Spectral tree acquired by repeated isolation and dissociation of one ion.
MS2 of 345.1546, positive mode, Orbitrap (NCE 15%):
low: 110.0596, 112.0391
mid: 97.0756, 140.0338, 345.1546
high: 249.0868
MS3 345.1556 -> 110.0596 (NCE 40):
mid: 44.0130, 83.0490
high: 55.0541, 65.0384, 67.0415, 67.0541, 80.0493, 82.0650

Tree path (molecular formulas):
C17H21N4O4+ -(C11H13N3O3)-> C6H8NO+
{"adduct": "[M+H]+", "formula": "C17H20N4O4", "smiles": "c1coc(C(CNC(=O)CN2C(=O)CCC2=O)n2nc(C)cc2C)c1"}
